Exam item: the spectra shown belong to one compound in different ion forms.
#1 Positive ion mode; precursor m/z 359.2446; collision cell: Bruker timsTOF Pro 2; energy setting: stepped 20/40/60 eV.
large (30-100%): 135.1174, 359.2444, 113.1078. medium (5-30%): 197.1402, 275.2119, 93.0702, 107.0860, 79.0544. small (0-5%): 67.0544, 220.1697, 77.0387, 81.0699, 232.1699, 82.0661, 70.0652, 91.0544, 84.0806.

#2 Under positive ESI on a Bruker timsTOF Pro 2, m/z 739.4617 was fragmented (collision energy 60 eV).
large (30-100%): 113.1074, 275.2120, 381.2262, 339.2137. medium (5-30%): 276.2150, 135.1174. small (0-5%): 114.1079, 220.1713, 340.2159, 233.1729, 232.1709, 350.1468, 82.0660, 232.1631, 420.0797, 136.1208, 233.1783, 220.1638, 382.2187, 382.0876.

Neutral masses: 358.2373 from 359.2446 as [M+H]+, 358.2362 from 739.4617 as [2M+Na]+.
Question: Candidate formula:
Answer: C20H30N4O2
Question: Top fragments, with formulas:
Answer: from the [2M+Na]+ precursor, 381.2262 C20H30N4NaO2+, 275.2120 C17H27N2O+, 220.1713 C14H22NO+, 135.1174 C10H15+, 113.1074 C6H13N2+
Question: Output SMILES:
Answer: Cc1nc(CN2CCCN(C(=O)C3C4CC5CC(C4)CC3C5)CC2)no1
